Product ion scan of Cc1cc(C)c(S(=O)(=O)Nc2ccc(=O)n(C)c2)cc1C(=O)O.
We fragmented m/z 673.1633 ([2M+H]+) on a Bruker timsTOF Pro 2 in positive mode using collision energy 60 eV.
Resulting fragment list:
# minor (≤ 5 %)
123.0560 [C6H7N2O+]
# intermediate (5–30 %)
124.0636 [C6H8N2O+],255.1138,319.0749 [C15H15N2O4S+]
# dominant (> 30 %)
214.0325
CCS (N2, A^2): 242.6
